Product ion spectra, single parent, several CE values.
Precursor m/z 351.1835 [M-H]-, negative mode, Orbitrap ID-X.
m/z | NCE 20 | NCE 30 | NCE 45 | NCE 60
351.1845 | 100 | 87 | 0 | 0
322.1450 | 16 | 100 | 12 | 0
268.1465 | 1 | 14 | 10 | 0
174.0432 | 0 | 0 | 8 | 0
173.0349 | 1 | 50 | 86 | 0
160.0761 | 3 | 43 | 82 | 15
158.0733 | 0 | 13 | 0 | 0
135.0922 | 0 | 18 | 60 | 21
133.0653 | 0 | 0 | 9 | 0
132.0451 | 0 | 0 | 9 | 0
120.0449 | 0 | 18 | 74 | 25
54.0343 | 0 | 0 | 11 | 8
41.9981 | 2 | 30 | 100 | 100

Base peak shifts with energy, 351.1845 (C20H23N4O2-) first, then 41.9981 (CNO-) at the top of the ramp.
Main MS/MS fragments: 322.1450 C18H18N4O2-; 268.1465 C16H18N3O-; 173.0349 C9H5N2O2-; 160.0761 C10H10NO-; 158.0733 C9H8N3-; 135.0922 C8H11N2-; 120.0449 C7H6NO-; 54.0343 C3H4N-
Top-ranked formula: C20H24N4O2
Which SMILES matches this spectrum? c12nn(C)c(CNC(=O)c3cccc(C(=O)NC4CC4)c3)c1CCCC2
